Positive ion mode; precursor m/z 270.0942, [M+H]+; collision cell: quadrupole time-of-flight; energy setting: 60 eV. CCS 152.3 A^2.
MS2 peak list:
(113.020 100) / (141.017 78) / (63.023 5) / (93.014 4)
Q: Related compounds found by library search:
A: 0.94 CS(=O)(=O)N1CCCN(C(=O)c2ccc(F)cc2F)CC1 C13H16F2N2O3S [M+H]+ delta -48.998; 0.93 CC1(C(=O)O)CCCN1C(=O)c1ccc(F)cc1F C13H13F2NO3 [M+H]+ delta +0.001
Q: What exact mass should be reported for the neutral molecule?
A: 269.0863
Q: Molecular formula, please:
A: C13H13F2NO3
Q: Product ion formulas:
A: 141.017 C7H3F2O+, 113.020 C6H3F2+, 63.023 C5H3+
Q: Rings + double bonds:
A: 7
Q: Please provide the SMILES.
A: CC1C(C(=O)O)CCN1C(=O)c1c(F)cccc1F
